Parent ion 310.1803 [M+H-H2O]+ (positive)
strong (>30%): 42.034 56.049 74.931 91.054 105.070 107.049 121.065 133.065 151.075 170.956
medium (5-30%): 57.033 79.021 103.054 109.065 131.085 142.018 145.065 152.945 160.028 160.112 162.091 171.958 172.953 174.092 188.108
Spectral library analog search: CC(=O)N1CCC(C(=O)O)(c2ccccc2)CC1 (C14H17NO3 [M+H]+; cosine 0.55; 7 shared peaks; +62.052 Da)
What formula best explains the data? C20H25NO3
What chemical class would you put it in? Piperidines / Phenylpiperidines
Proposed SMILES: c1(O)ccc(C(O)C(C)N2CCC(O)(c3ccccc3)CC2)cc1
Which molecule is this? Traxoprodil
Instrument: Orbitrap ID-X
CE: NCE 45
